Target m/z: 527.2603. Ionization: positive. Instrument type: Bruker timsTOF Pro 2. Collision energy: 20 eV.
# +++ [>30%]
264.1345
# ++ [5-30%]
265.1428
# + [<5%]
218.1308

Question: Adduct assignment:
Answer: [2M+H]+
Question: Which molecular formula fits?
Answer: C13H17N3O3
Question: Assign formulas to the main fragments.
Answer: 264.1345 C13H18N3O3+; 218.1308 C12H16N3O+
Question: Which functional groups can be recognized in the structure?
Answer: carboxylic acid, amide, piperidine
Question: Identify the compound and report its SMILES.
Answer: Cc1ccc(C(=O)N2CCCC(C)(C(=O)O)C2)nn1
